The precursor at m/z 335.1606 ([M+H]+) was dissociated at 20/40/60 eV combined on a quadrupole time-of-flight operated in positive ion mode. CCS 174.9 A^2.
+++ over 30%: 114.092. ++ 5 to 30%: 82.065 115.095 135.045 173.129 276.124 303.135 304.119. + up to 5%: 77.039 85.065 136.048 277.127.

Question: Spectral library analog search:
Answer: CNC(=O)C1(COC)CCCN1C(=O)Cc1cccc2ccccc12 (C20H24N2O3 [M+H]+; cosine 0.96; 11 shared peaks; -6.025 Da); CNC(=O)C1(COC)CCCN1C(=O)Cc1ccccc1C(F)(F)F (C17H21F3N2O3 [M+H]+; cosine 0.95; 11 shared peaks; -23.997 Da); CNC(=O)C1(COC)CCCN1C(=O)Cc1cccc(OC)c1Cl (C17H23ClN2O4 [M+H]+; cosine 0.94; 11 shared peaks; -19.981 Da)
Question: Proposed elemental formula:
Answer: C17H22N2O5
Question: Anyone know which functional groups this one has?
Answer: amide, methoxy, benzene ring, pyrrolidine
Question: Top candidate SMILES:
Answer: CNC(=O)C1(COC)CCCN1C(=O)Cc1ccc2c(c1)OCO2
Question: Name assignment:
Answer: 1-[2-(1,3-dioxaindan-5-yl)acetyl]-2-(methoxymethyl)-N-methylpyrrolidine-2-carboxamide
